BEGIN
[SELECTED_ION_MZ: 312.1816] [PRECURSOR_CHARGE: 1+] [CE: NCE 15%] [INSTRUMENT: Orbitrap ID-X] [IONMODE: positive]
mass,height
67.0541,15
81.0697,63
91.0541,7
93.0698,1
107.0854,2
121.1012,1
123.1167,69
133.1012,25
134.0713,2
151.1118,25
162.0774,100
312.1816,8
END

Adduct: [M+H]+
Neutral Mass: 311.1746
Precursor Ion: C17H22N5O+
Fragments: 162.0774 C7H8N5+; 151.1118 C10H15O+; 133.1012 C10H13+; 123.1167 C9H15+; 91.0541 C7H7+; 81.0697 C6H9+; 67.0541 C5H7+
Formula: C17H21N5O
Rdbe: 10
Groups: amide, benzene ring
Smiles: O=C(Nc1ccccc1-c1nn[nH]n1)C1CCC(C2CC2)CC1
